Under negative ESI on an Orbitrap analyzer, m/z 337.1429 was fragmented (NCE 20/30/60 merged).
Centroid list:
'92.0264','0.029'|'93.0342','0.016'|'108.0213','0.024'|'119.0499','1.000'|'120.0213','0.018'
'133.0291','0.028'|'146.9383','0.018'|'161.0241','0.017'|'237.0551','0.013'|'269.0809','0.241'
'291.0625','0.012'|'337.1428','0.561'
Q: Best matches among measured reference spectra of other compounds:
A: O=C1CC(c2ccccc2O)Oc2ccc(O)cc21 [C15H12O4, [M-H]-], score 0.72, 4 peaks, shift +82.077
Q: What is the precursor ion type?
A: [M-H]-
Q: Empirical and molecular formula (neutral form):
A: C21H22O4
Q: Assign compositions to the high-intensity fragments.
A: 269.0809 C16H13O4-; 119.0499 C8H7O-
Q: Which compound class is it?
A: Phenylpropanoids and polyketides > Flavonoids > Flavans
Q: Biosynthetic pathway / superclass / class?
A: Shikimates and Phenylpropanoids / Flavonoids / Flavanones
Q: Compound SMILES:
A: C1(=O)CC(c2ccc(O)cc2)Oc2cc(OC)c(CC=C(C)C)cc21
Q: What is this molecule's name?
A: Bavachinin
